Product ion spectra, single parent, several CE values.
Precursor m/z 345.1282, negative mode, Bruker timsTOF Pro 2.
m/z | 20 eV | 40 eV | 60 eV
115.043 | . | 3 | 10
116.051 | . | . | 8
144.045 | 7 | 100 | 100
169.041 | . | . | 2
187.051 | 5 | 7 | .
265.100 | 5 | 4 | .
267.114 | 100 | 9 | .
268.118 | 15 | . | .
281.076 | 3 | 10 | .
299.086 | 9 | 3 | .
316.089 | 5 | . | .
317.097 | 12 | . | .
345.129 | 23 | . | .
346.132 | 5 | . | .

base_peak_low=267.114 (C16H15N2O2-); base_peak_high=144.045 (C9H6NO-)
adduct: [M-H]-
fragments: 317.097 C16H17N2O3S-; 267.114 C16H15N2O2-; 144.045 C9H6NO-
formula: C18H22N2O3S
smiles: CCS(=O)C1CCCCC1NC(=O)c1cc2ccccc2c(=O)[nH]1
